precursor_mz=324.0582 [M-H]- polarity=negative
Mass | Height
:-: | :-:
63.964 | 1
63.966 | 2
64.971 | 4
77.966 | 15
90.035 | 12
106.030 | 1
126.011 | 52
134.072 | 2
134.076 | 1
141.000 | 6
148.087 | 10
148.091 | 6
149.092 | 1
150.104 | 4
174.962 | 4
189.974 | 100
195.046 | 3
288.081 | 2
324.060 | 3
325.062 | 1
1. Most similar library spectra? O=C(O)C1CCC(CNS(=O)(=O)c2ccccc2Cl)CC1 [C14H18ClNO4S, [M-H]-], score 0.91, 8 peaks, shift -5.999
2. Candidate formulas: C14H16ClN3O2S (+0.9 ppm), C7H15F3N3O6P (+1.3 ppm), C6H15Cl2F2N7O2 (+6.9 ppm), C13H13FN3O4P (+8.3 ppm), C10H12ClN9S (+9.2 ppm); 80 CHNOPSFCl formulas within 10 ppm
3. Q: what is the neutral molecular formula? C14H16ClN3O2S
4. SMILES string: Cc1cn2c(n1)CCC(NS(=O)(=O)c1ccccc1Cl)C2
5. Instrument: Bruker timsTOF Pro 2
6. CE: 40 eV
7. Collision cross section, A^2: 173.4
